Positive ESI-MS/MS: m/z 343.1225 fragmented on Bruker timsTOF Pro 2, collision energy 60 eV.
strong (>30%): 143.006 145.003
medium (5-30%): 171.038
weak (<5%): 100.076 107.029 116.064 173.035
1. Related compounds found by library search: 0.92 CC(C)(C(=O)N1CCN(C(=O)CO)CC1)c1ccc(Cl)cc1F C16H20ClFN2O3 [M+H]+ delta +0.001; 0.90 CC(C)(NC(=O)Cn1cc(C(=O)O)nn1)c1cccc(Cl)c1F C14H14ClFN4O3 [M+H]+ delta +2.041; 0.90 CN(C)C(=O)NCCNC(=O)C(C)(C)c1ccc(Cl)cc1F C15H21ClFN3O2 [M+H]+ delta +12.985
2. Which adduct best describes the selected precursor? [M+H]+
3. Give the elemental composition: C16H20ClFN2O3
4. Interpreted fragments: 171.038 C9H9ClF+, 100.076 C5H10NO+
5. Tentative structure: CC(C)(C(=O)N1CCCC(O)(C(N)=O)C1)c1ccc(Cl)cc1F
